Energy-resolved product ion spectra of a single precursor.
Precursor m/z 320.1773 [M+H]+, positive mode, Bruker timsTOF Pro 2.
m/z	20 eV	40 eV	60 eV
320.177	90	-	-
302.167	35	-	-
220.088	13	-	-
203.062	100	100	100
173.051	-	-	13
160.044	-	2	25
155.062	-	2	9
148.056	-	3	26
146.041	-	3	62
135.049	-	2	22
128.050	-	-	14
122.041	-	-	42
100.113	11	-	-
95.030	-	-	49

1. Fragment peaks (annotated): 302.167 C17H21FN3O+; 220.088 C11H11FN3O+; 203.062 C11H8FN2O+; 173.051 C10H6FN2+; 160.044 C9H5FN2+; 146.041 C9H5FN+; 100.113 C6H14N+; 95.030 C6H4F+
2. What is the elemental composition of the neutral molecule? C17H22FN3O2
3. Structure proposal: Cc1cn(-c2ccc(F)cc2)nc1C(=O)NC(CO)C(C)(C)C
